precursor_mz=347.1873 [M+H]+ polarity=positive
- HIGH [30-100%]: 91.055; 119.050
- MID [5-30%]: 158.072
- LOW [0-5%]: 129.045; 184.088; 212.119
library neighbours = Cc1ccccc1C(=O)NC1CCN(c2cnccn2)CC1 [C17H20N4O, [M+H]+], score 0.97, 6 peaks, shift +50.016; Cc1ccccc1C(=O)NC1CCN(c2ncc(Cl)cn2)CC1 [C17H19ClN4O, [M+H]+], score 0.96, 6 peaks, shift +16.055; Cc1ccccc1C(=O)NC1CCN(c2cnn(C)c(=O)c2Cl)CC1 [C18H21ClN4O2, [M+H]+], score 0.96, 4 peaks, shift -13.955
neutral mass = 346.1794
candidate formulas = C21H22N4O (+1.9 ppm), C20H26O5 (+5.8 ppm), C14H19FN10 (+6.4 ppm); 45 CHNOPSFCl formulas within 10 ppm
formula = C21H22N4O
smiles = Cc1ccccc1C(=O)NC1CCN(c2cnc3ccccc3n2)CC1
name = 2-methyl-N-[1-(quinoxalin-2-yl)piperidin-4-yl]benzamide
instrument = Bruker timsTOF Pro 2
collision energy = 40 eV
ccs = 185.4
